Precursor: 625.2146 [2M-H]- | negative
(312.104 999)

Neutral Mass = 313.1114
Formula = C18H16FNO3
Fragments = 312.104 C18H15FNO3-
Instrument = Bruker timsTOF Pro 2
Collision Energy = 20 eV
Ccs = 239.5
